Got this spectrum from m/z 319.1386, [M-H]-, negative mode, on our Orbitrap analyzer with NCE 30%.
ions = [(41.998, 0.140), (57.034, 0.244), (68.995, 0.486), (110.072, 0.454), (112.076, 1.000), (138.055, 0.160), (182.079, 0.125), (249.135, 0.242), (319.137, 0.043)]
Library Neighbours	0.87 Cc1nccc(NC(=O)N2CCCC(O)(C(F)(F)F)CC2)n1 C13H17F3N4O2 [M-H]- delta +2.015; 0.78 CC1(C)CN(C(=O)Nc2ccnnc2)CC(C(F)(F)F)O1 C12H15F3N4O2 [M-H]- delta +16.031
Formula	C13H19F3N4O2
Precursor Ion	C13H18F3N4O2-
Smiles	Cc1cc(NC(=O)N2CCCC(O)(C(F)(F)F)CC2)n(C)n1
